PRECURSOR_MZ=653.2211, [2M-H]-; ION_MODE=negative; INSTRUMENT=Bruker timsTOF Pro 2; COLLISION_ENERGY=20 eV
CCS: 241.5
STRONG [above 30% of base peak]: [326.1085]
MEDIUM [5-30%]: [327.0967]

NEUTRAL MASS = 327.1140
FORMULA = C15H21NO5S
PRECURSOR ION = C30H41N2O10S2-
